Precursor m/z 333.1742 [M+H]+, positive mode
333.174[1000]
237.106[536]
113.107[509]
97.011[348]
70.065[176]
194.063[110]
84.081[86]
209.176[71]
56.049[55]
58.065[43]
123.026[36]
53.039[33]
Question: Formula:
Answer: C17H24N4OS
Question: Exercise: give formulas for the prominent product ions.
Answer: 237.106 C12H17N2OS+, 209.176 C11H21N4+, 194.063 C10H12NOS+, 113.107 C6H13N2+, 97.011 C5H5S+, 84.081 C5H10N+, 70.065 C4H8N+, 56.049 C3H6N+
Question: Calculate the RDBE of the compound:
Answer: 8
Question: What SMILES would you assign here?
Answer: Cc1cc(C)n(CCN2CCN(C(=O)Cc3cccs3)CC2)n1
Question: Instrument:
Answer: Orbitrap ID-X, MSn scans merged into one pseudo-MS2
Question: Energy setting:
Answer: stepped or merged NCE 15/20/40/60
